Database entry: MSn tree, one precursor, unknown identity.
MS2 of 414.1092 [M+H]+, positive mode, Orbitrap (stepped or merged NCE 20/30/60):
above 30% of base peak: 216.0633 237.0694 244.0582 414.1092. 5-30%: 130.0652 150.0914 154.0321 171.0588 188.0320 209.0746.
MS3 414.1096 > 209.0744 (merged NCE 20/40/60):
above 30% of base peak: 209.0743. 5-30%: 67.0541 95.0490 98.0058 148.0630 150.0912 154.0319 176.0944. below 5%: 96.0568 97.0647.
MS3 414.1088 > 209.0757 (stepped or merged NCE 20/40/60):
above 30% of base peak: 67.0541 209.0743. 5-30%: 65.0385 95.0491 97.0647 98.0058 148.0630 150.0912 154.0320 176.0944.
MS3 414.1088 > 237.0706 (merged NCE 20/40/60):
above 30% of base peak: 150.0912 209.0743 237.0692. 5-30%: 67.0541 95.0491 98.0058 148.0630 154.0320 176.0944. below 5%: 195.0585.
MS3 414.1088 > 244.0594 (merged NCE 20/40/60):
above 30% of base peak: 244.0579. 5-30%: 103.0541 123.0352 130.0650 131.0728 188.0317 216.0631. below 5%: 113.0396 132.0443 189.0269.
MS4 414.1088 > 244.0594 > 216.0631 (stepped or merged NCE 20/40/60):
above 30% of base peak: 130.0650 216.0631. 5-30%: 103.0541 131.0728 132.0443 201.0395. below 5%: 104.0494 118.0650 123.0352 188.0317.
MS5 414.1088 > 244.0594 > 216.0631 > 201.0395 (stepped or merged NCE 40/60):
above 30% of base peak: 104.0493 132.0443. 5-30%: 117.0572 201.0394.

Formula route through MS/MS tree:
C18H19F3N3O3S+ -(C8H6F3NO2)-> C10H13N2OS+
Formula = C18H18F3N3O3S
Smiles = CC(C)c1cc(=O)n2c(n1)SCC2CC(=O)Nc1ccc(OC(F)(F)F)cc1
